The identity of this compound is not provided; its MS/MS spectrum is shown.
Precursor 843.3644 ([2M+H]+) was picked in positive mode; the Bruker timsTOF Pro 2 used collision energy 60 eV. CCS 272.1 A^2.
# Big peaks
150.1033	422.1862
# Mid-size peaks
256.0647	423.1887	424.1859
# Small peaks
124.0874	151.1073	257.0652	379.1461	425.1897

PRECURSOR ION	C38H55N10O8S2+
FORMULA	C19H27N5O4S
SMILES	COc1ccc(C(=O)NC(C)c2nnc3n2CCCC3)cc1S(=O)(=O)NC(C)C
